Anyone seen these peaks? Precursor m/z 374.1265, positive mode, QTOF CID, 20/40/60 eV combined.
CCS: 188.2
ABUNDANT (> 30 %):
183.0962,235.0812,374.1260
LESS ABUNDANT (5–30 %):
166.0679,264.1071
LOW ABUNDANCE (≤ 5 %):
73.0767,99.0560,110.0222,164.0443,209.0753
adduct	[M+H]+
formula	C15H18F3N5OS
smiles	O=C(NCCN1CCc2sccc2C1)Nc1cnn(CC(F)(F)F)c1
name	1-(2-{4H,5H,6H,7H-thieno[3,2-c]pyridin-5-yl}ethyl)-3-[1-(2,2,2-trifluoroethyl)-1H-pyrazol-4-yl]urea
